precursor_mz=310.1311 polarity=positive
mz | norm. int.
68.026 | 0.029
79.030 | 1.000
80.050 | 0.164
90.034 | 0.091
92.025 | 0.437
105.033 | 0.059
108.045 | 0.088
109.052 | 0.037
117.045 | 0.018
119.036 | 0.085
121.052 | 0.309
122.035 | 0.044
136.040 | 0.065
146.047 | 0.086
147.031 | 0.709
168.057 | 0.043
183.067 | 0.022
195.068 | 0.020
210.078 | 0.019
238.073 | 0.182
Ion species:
[M+H]+
What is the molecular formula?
C16H15N5O2
Annotate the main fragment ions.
238.073 C12H8N5O+, 147.031 C6H3N4O+, 121.052 C5H5N4+, 90.034 C6H4N+, 80.050 C5H6N+
What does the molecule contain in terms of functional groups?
amide, benzene ring, pyrimidine
Q: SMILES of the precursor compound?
O=C(Nc1ccccc1OCC1CC1)c1nc2ncccn2n1
Instrument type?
Bruker timsTOF Pro 2
Energy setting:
60 eV
